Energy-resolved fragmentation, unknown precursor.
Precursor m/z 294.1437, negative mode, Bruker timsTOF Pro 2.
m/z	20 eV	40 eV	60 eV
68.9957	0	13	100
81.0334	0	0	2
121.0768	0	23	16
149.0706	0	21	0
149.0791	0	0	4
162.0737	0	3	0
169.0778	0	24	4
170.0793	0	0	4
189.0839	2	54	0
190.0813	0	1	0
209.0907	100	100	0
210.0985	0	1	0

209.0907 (C8H12F3N2O-) rules the low-energy spectrum, and 68.9957 (CF3-) rules the high-energy one.
Question: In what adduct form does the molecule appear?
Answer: [M-H]-
Question: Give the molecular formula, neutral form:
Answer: C12H20F3N3O2
Question: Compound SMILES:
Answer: CC(C)NC(=O)N1CCCC(C(=O)NCC(F)(F)F)C1
